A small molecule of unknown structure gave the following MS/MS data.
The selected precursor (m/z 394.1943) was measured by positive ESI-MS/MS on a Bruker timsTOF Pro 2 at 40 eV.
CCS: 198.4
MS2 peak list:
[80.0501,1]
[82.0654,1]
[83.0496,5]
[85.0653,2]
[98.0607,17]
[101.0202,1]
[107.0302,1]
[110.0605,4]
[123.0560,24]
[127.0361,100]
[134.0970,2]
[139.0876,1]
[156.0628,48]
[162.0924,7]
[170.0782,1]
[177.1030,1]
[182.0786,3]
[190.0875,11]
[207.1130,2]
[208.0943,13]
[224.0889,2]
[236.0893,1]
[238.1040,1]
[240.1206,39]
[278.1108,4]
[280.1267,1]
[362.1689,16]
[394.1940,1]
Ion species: [M+H]+
Formula: C20H25F2N3O3
Connectivity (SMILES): COC1(c2nc(C3CCOCC3)no2)CCN(Cc2cc(F)ccc2F)CC1
